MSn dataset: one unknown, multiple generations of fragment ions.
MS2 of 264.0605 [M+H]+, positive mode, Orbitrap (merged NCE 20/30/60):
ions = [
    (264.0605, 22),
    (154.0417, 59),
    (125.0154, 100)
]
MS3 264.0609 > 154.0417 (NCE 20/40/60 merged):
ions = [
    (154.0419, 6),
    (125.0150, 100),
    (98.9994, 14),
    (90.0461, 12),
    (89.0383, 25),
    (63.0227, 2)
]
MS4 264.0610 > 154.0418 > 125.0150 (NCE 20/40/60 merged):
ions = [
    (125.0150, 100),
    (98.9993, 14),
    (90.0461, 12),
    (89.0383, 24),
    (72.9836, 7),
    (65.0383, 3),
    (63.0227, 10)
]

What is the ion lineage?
C14H15ClNS+ -(C6H6S)-> C8H9ClN+ -(CH3N)-> C7H6Cl+
Formula: C14H14ClNS
Name: ticlopidine
Smiles: Clc1ccccc1CN1CCc2sccc2C1
